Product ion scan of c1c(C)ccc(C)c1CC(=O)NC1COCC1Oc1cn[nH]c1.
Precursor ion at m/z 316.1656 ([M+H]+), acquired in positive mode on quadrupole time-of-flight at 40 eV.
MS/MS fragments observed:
BEGIN PEAKS
85.040 / 8
86.061 / 4
91.055 / 7
97.040 / 3
107.061 / 3
117.070 / 3
119.086 / 100
123.056 / 3
135.055 / 3
141.066 / 2
143.082 / 3
170.093 / 13
216.139 / 6
END PEAKS
